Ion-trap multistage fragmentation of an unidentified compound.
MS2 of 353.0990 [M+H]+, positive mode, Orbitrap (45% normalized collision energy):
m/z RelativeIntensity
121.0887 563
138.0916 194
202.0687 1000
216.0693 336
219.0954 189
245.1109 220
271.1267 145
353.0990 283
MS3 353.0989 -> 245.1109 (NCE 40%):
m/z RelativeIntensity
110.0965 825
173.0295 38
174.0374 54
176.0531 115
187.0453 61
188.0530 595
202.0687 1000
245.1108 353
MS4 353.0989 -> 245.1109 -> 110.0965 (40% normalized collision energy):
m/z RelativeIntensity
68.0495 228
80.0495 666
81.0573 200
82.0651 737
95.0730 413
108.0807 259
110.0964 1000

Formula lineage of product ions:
C16H21N2O3S2+ -(C2H4O3S)-> C14H17N2S+ -(C7H5NS)-> C7H12N+
Formula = C16H20N2O3S2
Smiles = O=S1(=O)CC(O)C(N2CCC(c3nc4ccccc4s3)CC2)C1
